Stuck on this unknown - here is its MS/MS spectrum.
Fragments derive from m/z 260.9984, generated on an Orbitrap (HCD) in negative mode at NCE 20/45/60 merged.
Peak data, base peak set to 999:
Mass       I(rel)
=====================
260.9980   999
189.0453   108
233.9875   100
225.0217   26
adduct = [M-H]-
precursor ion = C13H7Cl2N2-
fragments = 233.9875 C12H6Cl2N-; 189.0453 C13H5N2-
formula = C13H8Cl2N2
smiles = c1(C(C#N)=Cc2ccc[nH]2)ccc(Cl)c(Cl)c1
name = ANI-7
